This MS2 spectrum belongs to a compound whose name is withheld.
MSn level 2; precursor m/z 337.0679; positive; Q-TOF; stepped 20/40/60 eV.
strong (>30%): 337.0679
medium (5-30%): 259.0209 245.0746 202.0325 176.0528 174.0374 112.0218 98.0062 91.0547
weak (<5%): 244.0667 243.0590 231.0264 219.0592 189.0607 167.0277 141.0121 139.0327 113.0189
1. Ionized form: [M+H]+
2. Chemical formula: C15H16N2O3S2
3. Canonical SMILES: O=C(NC1CCS(=O)(=O)C1)c1cnc(Cc2ccccc2)s1
4. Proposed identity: 2-benzyl-N-(1,1-dioxo-1lambda6-thiolan-3-yl)-1,3-thiazole-5-carboxamide
